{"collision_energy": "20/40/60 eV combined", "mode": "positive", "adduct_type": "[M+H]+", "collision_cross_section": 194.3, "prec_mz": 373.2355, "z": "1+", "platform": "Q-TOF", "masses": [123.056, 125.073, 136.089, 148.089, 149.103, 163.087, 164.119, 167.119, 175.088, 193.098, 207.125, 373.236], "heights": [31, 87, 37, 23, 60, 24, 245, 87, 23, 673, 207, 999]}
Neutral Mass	372.2274
Precursor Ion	C19H29N6O2+
Fragments	207.125 C10H15N4O+, 193.098 C10H13N2O2+, 167.119 C9H15N2O+, 164.119 C9H14N3+, 136.089 C7H10N3+, 125.073 C6H9N2O+, 123.056 C6H7N2O+
Formula	C19H28N6O2
Rdbe	9
Groups	amide; piperidine; imidazole
Smiles	CCc1nc(C2CCN(C(=O)C3CCOC3c3nccn3CC)CC2)n[nH]1
Name	4-(5-ethyl-1H-1,2,4-triazol-3-yl)-1-[(2R,3R)-2-(1-ethyl-1H-imidazol-2-yl)oxolane-3-carbonyl]piperidine
